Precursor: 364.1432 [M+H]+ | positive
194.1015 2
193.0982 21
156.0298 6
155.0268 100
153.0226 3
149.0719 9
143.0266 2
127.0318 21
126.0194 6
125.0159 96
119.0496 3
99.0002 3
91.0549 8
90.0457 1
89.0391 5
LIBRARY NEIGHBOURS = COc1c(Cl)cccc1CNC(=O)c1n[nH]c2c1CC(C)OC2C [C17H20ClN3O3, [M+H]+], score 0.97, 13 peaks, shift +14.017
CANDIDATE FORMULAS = C17H14FN9 (+0.8 ppm), C18H22ClN3O3 (+2.6 ppm), C11H27ClFN5OS2 (+8.2 ppm); 87 CHNOPSFCl formulas within 10 ppm
FORMULA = C18H22ClN3O3
FRAGMENTS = 155.0268 C8H8ClO+, 149.0719 C8H9N2O+, 127.0318 C7H8Cl+, 125.0159 C7H6Cl+, 91.0549 C7H7+, 89.0391 C7H5+
SMILES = COc1cccc(Cl)c1CNC(=O)c1nn(C)c2c1CC(C)OC2C
INSTRUMENT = Bruker timsTOF Pro 2
COLLISION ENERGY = 40 eV
CCS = 186.2
